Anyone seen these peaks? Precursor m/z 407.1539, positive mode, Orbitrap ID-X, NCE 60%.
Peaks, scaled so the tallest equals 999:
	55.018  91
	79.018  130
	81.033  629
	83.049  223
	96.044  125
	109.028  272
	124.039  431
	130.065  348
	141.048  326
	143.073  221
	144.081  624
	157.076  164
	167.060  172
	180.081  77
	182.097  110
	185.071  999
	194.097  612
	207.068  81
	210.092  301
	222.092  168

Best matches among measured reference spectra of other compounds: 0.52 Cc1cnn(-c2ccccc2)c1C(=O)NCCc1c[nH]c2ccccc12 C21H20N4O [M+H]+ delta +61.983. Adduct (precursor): [M+H]+. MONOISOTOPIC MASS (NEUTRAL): 406.1463. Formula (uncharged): C22H22N4O2S. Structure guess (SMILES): Cc1cc(C)nc(SCc2ccc(C(=O)NCCc3c[nH]c4ccccc34)o2)n1.
